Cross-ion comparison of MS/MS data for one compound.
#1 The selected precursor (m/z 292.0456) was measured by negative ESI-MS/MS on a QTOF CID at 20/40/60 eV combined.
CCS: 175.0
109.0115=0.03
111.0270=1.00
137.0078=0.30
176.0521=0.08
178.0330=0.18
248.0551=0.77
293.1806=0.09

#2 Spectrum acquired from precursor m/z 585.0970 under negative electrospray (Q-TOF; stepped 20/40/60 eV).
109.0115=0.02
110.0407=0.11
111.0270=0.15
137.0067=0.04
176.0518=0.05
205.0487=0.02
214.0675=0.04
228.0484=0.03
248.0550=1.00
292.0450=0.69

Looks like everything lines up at 293.0529 from 292.0456 as [M-H]-; 293.0521 from 585.0970 as [2M-H]- neutral.
FORMULA	C14H12FNO3S
FRAGMENTS	from the [2M-H]- precursor, 292.0450 C14H11FNO3S-, 248.0550 C13H11FNOS-, 176.0518 C10H7FNO-, 111.0270 C6H7S-, 110.0407 C6H5FN-
SMILES	O=C(CCc1cccs1)Nc1ccc(F)c(C(=O)O)c1
